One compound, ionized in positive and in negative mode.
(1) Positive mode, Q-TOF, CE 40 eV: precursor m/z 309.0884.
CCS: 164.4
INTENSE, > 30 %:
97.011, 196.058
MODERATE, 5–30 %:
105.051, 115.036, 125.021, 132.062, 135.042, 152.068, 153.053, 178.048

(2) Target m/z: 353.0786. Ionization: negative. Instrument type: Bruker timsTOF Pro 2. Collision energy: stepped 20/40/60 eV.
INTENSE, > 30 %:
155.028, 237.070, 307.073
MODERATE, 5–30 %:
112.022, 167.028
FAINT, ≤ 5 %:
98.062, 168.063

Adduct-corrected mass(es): 308.0811 from 309.0884 as [M+H]+, 308.0804 from 353.0786 as [M+HCOO]-.
{"formula": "C12H15F3N2O2S", "fragments": "from the [M+HCOO]- precursor, 307.073 C12H14F3N2O2S-; 237.070 C11H13N2O2S-; 167.028 C7H7N2OS-", "smiles": "O=C(NCc1cccs1)N1CCC(O)(C(F)(F)F)CC1"}
